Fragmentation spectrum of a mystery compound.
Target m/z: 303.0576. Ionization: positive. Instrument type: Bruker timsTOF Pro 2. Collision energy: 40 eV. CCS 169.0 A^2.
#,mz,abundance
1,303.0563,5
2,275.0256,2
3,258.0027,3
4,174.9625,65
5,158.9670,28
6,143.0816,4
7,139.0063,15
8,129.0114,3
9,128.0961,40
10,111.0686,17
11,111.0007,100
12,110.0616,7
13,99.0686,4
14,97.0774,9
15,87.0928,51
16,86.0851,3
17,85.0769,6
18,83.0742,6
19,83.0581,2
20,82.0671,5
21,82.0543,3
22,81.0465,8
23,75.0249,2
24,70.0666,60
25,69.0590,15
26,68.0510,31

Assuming [M+H]+, what neutral mass results? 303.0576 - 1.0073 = 302.0503 Da.
Formula: C12H15ClN2O3S, +3.7 ppm, RDBE 6 (one of 70 candidates at 10 ppm).
Product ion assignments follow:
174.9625 C6H4ClO2S+, loss of C6H12N2O
158.9670 C6H4ClOS+, loss of C6H12N2O2
128.0961 C6H12N2O+, loss of C6H4ClO2S
111.0686 C6H9NO+, loss of C6H7ClNO2S
97.0774 C5H9N2+, loss of C7H7ClO3S
87.0928 C4H11N2+, loss of C8H5ClO3S
70.0666 C4H8N+, loss of C8H8ClNO3S; pyrrolinium (proline/pyrrolidine immonium)
69.0590 C4H7N+, loss of C8H9ClNO3S
68.0510 C4H6N+, loss of C8H10ClNO3S
In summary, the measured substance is NC1CCN(C(=O)CS(=O)(=O)c2ccc(Cl)cc2)C1, of composition C12H15ClN2O3S.
